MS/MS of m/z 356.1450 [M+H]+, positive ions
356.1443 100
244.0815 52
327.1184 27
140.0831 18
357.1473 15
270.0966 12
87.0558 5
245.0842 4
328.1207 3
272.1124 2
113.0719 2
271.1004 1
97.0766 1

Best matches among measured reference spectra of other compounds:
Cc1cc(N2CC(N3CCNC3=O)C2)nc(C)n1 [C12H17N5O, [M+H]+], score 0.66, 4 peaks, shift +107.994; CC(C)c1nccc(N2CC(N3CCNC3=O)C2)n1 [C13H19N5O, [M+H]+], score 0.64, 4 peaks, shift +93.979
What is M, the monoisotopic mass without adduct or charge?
355.1368
Which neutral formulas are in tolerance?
C14H16F3N7O (+2.5 ppm), C16H22FN3O3S (+3.2 ppm), C15H21F4NO4 (-8.3 ppm), C16H19F2N3O4 (+9.5 ppm); 68 CHNOPSFCl formulas within 10 ppm
Which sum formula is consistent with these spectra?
C14H16F3N7O
What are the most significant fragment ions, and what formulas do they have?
327.1184 C13H14F3N6O+; 270.0966 C11H11F3N5+; 244.0815 C9H9F3N5+; 140.0831 C6H10N3O+; 87.0558 C3H7N2O+
Mass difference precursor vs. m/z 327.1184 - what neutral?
CH3N
Any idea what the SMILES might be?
Cc1c(N2CC(N3CCNC3=O)C2)nn2c(C(F)(F)F)nnc2c1C
MS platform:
Bruker timsTOF Pro 2
Collision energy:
20 eV
CCS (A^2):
175.2
